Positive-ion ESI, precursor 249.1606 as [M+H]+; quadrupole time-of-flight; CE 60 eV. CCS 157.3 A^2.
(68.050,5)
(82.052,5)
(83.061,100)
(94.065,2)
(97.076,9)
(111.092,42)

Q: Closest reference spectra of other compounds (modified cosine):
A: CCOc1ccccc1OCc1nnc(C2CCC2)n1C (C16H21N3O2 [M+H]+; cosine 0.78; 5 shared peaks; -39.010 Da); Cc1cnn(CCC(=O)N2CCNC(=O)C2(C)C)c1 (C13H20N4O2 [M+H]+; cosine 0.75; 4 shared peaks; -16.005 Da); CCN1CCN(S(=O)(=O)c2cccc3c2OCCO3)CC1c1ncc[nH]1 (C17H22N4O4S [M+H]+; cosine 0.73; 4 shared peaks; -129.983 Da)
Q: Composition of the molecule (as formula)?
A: C14H20N2O2
Q: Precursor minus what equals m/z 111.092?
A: C8H10O2
Q: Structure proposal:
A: CCc1ccc(C2COCCN2CCCC#N)o1
